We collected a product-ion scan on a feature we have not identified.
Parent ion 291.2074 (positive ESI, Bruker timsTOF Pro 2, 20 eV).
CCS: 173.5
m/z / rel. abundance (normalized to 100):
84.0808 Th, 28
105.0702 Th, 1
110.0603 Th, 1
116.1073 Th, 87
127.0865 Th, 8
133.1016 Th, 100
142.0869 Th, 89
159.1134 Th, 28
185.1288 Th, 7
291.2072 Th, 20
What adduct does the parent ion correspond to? [M+H]+
MolecularFormula: C17H26N2O2
Inferred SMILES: C1(OC)CCN(C(=O)NC(C)c2cc(C)ccc2C)CC1
